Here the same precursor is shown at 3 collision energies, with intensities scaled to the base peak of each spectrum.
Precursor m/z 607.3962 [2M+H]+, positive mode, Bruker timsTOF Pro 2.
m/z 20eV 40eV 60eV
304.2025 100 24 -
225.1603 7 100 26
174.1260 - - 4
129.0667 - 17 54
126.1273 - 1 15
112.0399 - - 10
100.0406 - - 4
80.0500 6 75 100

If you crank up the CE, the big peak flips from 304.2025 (C17H26N3O2+) to 80.0500 (C5H6N+).
Q: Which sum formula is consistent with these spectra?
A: C17H25N3O2
Q: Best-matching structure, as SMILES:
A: O=C(NCc1ccc[nH]1)C1CC(=O)N(C2CCCCCC2)C1
